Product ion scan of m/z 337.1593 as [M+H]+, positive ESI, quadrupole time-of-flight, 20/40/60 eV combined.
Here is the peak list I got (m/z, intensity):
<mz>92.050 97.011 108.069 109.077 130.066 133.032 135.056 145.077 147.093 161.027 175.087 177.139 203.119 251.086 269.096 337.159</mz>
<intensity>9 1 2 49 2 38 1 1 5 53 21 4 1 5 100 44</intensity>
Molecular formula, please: C17H24N2O3S. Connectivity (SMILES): O=C(CC1CCS(=O)(=O)C1)Nc1cccc(NC2CCCC2)c1.
